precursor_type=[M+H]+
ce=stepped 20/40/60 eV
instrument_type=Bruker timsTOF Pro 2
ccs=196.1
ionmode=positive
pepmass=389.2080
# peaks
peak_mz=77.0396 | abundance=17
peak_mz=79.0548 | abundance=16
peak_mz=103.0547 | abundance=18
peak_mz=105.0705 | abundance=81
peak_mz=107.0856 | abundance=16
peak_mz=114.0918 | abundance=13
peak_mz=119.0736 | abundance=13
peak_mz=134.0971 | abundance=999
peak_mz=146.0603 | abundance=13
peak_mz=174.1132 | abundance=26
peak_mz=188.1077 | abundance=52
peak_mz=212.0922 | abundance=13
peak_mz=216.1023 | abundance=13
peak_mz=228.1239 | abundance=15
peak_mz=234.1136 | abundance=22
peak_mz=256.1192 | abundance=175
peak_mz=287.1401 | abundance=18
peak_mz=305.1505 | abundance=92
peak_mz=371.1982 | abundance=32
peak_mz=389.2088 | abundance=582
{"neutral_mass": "388.1998", "precursor_ion": "C21H29N2O5+", "fragments": "305.1505 C16H21N2O4+; 256.1192 C12H18NO5+; 134.0971 C9H12N+", "formula": "C21H28N2O5", "rdbe": "9", "groups": "carboxylic acid; amide; lactam; benzene ring", "smiles": "Cc1cccc(N2CC(C(=O)N(CCC(=O)O)C3CCOCC3)CC2=O)c1C"}
